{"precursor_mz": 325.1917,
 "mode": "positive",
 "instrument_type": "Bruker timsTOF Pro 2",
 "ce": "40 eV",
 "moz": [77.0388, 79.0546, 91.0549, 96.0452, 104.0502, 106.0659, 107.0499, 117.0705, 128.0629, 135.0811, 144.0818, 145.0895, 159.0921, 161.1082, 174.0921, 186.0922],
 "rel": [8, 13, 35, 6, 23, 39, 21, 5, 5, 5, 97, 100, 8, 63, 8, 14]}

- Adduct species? [M+H]+
- Mass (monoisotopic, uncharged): 324.1838
- Best-matching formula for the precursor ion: C20H25N2O2+
- Dominant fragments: 161.1082 C10H13N2+, 145.0895 C10H11N+, 144.0818 C10H10N+, 106.0659 C7H8N+, 91.0549 C7H7+
- What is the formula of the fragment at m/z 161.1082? C10H13N2+
- Product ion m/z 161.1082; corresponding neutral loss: C10H12O2
- Any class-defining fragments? 91.0549 = benzyl/tropylium; 77.0388 = phenyl
- Chemical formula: C20H24N2O2
- Detected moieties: amide, aniline nitrogen, benzene ring, pyrrolidine
- Structure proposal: CCOC(C(=O)NC1CCN(c2ccccc2)C1)c1ccccc1
- Known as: 2-ethoxy-2-phenyl-N-(1-phenylpyrrolidin-3-yl)acetamide
